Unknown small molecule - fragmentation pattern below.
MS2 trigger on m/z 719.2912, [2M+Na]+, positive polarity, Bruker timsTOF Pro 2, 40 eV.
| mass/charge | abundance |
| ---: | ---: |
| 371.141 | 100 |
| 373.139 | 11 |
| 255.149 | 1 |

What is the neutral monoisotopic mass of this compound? 348.1508. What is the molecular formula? C18H24N2O3S. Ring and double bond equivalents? 8. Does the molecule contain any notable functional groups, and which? sulfone, urea, benzene ring. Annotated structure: CCS(=O)(=O)CC(C)N(C)C(=O)NCc1cccc2ccccc12.
